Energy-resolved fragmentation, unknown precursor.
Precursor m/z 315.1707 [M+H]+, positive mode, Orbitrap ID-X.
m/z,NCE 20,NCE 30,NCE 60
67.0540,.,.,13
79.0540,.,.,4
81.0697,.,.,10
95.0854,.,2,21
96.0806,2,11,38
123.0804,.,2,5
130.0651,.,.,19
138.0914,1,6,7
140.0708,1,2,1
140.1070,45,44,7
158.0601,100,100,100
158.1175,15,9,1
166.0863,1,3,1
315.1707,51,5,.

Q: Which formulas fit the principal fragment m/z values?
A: 158.1175 C8H16NO2+, 158.0601 C10H8NO+, 140.1070 C8H14NO+, 130.0651 C9H8N+, 96.0806 C6H10N+, 95.0854 C7H11+, 67.0540 C5H7+
Q: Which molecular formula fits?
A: C18H22N2O3
Q: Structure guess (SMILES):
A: N1(C(=O)c2c(C)[nH]c3ccccc23)CCCC(CCC(=O)O)C1
